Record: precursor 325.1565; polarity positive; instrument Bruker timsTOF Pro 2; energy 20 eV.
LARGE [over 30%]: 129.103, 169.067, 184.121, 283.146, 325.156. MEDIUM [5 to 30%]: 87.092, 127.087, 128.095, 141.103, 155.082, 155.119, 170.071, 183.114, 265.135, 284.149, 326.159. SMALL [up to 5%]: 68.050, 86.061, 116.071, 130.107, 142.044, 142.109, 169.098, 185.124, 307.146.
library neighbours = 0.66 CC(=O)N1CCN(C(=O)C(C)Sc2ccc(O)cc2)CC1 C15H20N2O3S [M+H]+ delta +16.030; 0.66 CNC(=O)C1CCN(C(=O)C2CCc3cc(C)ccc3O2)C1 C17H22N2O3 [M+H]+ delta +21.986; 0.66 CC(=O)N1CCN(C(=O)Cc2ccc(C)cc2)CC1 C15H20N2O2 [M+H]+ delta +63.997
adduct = [M+H]+
formula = C16H21FN2O4
precursor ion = C16H22FN2O4+
fragments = 283.146 C14H20FN2O3+; 184.121 C9H16N2O2+; 169.067 C9H10FO2+; 141.103 C7H13N2O+; 129.103 C6H13N2O+
groups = amide; methoxy; benzene ring; piperazine; aryl fluoride
smiles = COc1ccc(OC(C)C(=O)N2CCN(C(C)=O)CC2)cc1F
name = 1-(4-acetylpiperazin-1-yl)-2-(3-fluoro-4-methoxyphenoxy)propan-1-one
